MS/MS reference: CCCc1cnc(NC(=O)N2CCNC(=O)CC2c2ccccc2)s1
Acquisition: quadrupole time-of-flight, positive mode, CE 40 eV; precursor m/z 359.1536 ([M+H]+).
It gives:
- m_z: 86.0600, abundance: 17, assignment: C4H8NO+
- m_z: 87.0551, abundance: 3, assignment: C3H7N2O+
- m_z: 103.0542, abundance: 3, assignment: C8H7+
- m_z: 106.0656, abundance: 4, assignment: C7H8N+
- m_z: 126.9965, abundance: 3, assignment: C4H3N2OS+
- m_z: 131.0495, abundance: 16, assignment: C9H7O+
- m_z: 140.0040, abundance: 5, assignment: C5H4N2OS+
- m_z: 143.0643, abundance: 6, assignment: C6H11N2S+
- m_z: 169.0437, abundance: 100, assignment: C7H9N2OS+
- m_z: 171.0396, abundance: 6
- m_z: 174.0920, abundance: 29, assignment: C11H12NO+
- m_z: 175.0908, abundance: 7
- m_z: 205.0319, abundance: 2
